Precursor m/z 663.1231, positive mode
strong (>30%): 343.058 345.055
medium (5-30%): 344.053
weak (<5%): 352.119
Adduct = [2M+Na]+
Formula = C14H13ClN4O3
Instrument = Bruker timsTOF Pro 2
Collision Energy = 40 eV
Ccs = 250.5
